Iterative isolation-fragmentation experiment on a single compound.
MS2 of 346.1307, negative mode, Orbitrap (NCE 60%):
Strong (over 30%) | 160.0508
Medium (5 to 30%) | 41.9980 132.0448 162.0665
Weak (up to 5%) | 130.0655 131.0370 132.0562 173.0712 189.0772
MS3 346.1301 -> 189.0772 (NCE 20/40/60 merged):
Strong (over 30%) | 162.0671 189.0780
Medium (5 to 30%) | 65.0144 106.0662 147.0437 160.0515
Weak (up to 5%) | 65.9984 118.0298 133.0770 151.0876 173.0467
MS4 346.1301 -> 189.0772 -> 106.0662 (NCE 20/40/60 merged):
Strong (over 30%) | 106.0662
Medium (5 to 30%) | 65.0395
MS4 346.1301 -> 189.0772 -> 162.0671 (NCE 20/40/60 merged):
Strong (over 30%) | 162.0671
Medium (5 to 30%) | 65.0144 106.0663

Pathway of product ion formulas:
C19H16N5O2- -(C10H7NO)-> C9H9N4O- -(CHN)-> C8H8N3O-
Adduct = [M-H]-
Formula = C19H17N5O2
Smiles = O=C(Cc1c[nH]c2ccccc12)N1CCc2nc3cc[nH]n3c(=O)c2C1
Name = 7-[2-(1H-indol-3-yl)acetyl]-5,6,7,8-tetrahydropyrazolo[1,5-a]pyrido[4,3-d]pyrimidin-9(1H)-one
